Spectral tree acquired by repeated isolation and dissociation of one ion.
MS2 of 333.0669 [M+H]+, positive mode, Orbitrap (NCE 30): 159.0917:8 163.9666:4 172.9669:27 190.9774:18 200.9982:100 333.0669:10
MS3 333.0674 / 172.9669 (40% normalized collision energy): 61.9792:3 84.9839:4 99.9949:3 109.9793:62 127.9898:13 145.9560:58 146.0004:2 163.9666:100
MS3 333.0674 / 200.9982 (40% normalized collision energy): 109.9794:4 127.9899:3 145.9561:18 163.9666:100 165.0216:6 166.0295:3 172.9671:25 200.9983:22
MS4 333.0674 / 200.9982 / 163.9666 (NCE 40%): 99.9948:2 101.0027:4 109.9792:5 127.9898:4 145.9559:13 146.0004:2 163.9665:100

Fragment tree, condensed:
C16H15Cl2N4+, minus C10H12N2 gives C6H3Cl2N2+
C16H15Cl2N4+, minus C8H8N2 gives C8H7Cl2N2+
Question: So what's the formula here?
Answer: C16H14Cl2N4
Question: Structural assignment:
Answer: Cc1nc2ccccc2n1C1CN(c2ncc(Cl)cc2Cl)C1
